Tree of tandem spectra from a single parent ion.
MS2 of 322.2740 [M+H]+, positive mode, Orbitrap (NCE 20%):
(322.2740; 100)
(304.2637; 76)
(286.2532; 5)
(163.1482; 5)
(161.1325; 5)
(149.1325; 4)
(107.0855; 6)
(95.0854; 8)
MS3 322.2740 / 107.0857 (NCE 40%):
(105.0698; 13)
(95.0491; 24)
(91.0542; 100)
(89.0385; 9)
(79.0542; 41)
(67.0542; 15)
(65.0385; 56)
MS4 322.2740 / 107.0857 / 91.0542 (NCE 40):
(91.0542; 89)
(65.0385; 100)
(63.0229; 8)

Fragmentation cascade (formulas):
C20H36NO2+, minus C12H25NO2 gives C8H11+, minus CH4 gives C7H7+
- Formula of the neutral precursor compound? C20H35NO2
- Can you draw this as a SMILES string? C=C1CCC2C(CN)C(C3(C)CCC(O)CC3CO)CCC12C
- Compound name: rosiptor
